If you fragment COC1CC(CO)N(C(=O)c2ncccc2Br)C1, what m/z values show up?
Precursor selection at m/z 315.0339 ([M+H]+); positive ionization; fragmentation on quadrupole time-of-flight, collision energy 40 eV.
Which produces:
tall: m/z 155.9446 [C5H3BrN+]; 183.9394 [C6H3BrNO+]
medium: m/z 82.0653 [C5H8N+]; 114.0916 [C6H12NO+]
short: m/z 169.9580; 264.9983 [C11H10BrN2O+]; 297.0189
